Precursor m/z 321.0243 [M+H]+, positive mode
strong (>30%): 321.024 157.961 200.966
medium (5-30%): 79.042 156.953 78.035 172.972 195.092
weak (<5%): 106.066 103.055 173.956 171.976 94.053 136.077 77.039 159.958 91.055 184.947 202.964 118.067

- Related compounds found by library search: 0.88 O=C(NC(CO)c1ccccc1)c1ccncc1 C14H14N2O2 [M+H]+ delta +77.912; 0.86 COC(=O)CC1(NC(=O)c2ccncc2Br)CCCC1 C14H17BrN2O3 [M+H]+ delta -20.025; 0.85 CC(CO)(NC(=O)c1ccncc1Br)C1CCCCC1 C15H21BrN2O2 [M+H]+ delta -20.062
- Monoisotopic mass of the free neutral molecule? 320.0160
- Formula: C14H13BrN2O2
- Major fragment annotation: 200.966 C6H6BrN2O+; 157.961 C5H5BrN+; 156.953 C5H4BrN+; 79.042 C5H5N+; 78.035 C5H4N+
- Write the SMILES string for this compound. O=C(NC(CO)c1ccccc1)c1ccncc1Br
- Compound: 3-bromo-N-(2-hydroxy-1-phenylethyl)pyridine-4-carboxamide
- MS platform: Bruker timsTOF Pro 2
- Which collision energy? 20/40/60 eV combined
